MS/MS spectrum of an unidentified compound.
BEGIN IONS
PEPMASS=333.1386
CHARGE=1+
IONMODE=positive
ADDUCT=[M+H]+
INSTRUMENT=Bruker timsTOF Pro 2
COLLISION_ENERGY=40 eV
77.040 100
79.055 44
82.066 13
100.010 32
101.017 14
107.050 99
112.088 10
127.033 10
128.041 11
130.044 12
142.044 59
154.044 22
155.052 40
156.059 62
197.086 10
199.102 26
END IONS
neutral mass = 332.1307
precursor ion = C16H21N4O2S+
formula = C16H20N4O2S
groups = amide; benzene ring; piperazine
smiles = CCc1nsc(N2CCN(C(=O)COc3ccccc3)CC2)n1
name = 1-[4-(3-ethyl-1,2,4-thiadiazol-5-yl)piperazin-1-yl]-2-phenoxyethan-1-one
